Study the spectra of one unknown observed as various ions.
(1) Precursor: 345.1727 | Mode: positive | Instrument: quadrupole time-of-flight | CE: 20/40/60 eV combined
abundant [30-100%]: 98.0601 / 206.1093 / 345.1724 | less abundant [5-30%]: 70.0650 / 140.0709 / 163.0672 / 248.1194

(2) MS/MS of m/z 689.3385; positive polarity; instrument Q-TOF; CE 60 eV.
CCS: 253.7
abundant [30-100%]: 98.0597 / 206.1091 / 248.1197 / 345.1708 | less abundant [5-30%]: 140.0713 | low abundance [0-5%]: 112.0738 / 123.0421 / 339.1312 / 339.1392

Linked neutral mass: 344.1654 from 345.1727 as [M+H]+; 344.1656 from 689.3385 as [2M+H]+
formula	C18H21FN4O2
fragments	from the [2M+H]+ precursor, 248.1197 C13H15FN3O+, 206.1091 C11H13FN3+, 98.0597 C5H8NO+
smiles	N#Cc1ccc(N2CCN(C(=O)CC3CCCC(=O)N3)CC2)c(F)c1
